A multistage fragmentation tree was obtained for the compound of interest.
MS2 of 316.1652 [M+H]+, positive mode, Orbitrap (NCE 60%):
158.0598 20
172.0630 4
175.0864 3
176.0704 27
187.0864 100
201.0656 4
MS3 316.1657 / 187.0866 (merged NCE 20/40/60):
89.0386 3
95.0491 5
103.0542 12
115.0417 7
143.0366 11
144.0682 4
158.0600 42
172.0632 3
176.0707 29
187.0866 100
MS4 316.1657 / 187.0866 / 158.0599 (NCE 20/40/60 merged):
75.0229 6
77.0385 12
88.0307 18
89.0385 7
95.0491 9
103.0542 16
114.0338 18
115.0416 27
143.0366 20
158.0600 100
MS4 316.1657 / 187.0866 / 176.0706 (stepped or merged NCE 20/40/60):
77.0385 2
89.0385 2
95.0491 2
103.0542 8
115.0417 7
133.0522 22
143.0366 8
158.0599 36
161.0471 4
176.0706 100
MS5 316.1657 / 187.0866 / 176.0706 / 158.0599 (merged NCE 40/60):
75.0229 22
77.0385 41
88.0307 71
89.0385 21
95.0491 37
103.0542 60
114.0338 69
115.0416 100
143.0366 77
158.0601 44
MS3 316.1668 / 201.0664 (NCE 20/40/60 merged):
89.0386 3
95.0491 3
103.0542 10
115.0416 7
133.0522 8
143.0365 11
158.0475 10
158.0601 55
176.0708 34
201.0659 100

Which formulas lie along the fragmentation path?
C17H22N3O3+, minus C6H11NO2 gives C11H11N2O+, minus CH3N gives C10H8NO+
FORMULA: C17H21N3O3
SMILES: c1(NCC2(C(N)=O)CCOCC2)ccc2ccc(OC)cc2n1
